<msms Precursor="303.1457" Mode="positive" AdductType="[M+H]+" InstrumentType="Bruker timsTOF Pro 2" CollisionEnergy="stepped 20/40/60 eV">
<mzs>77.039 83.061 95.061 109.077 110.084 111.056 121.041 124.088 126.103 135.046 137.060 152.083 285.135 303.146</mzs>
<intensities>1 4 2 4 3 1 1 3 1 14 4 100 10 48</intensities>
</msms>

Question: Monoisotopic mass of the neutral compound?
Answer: 302.1379
Question: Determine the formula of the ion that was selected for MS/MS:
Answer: C15H19N4O3+
Question: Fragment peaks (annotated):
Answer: 285.135 C15H17N4O2+, 152.083 C7H10N3O+, 135.046 C8H7O2+
Question: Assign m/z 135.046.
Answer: C8H7O2+
Question: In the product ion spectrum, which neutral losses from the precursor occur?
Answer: H2O (water) to 285.135
Question: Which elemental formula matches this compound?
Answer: C15H18N4O3
Question: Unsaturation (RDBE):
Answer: 9
Question: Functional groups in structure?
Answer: carboxylic acid, urea, benzene ring, pyrazole
Question: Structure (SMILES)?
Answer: Cc1nn(C)c(C)c1NC(=O)NCc1cccc(C(=O)O)c1
